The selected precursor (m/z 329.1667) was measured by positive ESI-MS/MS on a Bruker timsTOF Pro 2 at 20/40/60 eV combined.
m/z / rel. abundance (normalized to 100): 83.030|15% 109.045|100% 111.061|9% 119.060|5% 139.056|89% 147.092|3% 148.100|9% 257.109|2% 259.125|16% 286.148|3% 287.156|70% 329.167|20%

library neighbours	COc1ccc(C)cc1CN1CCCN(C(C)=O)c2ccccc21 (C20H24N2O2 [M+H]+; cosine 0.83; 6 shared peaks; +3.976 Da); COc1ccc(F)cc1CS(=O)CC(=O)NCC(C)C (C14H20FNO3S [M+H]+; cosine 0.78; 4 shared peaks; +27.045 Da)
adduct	[M+H]+
neutral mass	328.1587
candidate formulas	C10H23F2N6O2P (+1.8 ppm), C19H21FN2O2 (+2.2 ppm), C16H25ClF4 (+4.1 ppm); 42 CHNOPSFCl formulas within 10 ppm
formula	C19H21FN2O2
fragments	287.156 C17H20FN2O+; 259.125 C15H16FN2O+; 148.100 C9H12N2+; 139.056 C8H8FO+; 119.060 C7H7N2+; 111.061 C7H8F+; 109.045 C7H6F+; 83.030 C5H4F+
rdbe	10
smiles	COc1ccc(F)cc1CN1CCCN(C(C)=O)c2ccccc21
